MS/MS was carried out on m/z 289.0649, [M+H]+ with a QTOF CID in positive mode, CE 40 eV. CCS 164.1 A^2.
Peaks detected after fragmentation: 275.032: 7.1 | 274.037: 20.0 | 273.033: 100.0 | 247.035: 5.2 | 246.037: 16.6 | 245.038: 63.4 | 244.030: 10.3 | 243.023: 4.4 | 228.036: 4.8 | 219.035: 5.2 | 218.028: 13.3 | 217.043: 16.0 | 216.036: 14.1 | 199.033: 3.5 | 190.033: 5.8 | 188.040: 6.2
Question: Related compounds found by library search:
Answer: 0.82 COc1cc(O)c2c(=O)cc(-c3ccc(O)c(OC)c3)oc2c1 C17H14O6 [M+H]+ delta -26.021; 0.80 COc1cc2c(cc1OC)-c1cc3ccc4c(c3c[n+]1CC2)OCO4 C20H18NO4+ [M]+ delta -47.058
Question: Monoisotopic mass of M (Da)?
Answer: 288.0569
Question: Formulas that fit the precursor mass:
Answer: C14H12N2O3S (+2.6 ppm), C12H14F2N2S2 (+3.4 ppm), C8H13N6O2PS (+6.2 ppm), C13H15Cl2FN2 (-7.0 ppm); 53 CHNOPSFCl formulas within 10 ppm
Question: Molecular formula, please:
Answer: C14H12N2O3S
Question: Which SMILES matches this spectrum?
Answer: COc1cc2nc(C=Cc3cocn3)sc2cc1OC
